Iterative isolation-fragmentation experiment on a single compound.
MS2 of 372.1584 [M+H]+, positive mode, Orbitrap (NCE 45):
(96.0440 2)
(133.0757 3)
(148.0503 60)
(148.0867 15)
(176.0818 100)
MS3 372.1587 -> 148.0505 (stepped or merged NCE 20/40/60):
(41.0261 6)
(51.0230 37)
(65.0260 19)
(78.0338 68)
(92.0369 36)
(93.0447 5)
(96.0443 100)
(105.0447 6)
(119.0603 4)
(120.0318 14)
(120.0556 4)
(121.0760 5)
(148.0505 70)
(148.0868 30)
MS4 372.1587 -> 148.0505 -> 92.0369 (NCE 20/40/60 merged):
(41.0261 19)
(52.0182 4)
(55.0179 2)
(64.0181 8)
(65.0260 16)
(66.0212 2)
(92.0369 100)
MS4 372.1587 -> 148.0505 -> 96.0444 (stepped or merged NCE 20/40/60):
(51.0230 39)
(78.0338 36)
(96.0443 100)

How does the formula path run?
C19H23ClN5O+ -(C12H17ClN2)-> C7H6N3O+ -(C2N2)-> C5H6NO+
formula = C19H22ClN5O
smiles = O=c1n(CCCN2CCN(c3cccc(Cl)c3)CC2)nc2ccccn12
name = trazodone
